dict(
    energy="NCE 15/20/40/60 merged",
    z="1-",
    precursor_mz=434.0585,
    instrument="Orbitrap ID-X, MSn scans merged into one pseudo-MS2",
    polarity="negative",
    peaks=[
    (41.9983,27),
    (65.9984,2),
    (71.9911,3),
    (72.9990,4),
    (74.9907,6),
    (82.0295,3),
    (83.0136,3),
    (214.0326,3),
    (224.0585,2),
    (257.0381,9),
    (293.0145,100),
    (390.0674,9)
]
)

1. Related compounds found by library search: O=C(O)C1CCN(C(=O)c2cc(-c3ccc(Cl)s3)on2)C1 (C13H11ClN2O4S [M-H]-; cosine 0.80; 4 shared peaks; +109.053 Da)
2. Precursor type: [M-H]-
3. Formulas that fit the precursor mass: C19H18ClN3O5S (+0.5 ppm), C13H21F3N3O4PS2 (-1.2 ppm), C15H25ClF2NO3PS2 (-2.8 ppm), C28H9N3O3 (+3.2 ppm), C16H25Cl2F2NO2S2 (-3.2 ppm); 155 CHNOPSFCl formulas within 5 ppm
4. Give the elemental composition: C19H18ClN3O5S
5. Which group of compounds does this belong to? Carboxylic acids and derivatives / Amino acids, peptides, and analogues
6. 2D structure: Cc1onc(-c2ccccc2Cl)c1C(=O)NC1C(=O)N2C1SC(C)(C)C2C(=O)O
7. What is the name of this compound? cloxacillin
